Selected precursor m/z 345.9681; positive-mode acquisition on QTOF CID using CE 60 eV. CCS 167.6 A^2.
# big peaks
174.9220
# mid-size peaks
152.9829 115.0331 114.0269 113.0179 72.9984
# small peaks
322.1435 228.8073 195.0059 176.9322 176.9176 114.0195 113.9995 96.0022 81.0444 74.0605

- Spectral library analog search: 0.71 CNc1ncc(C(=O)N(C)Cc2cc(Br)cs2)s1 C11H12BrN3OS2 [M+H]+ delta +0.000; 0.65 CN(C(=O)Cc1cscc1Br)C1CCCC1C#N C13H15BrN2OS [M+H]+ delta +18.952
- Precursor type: [M+H]+
- Neutral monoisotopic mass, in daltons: 344.9605
- Formula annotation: C11H12BrN3OS2
- Fragment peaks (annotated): 174.9220 C5H4BrS+; 115.0331 C4H7N2S+; 113.9995 C4H4NOS+; 113.0179 C4H5N2S+; 96.0022 C5H4S+
- Structural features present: amide; thiophene; thiazole; aryl bromide
- Deduced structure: c1(C(=O)N(C)Cc2sccc2Br)cnc(NC)s1
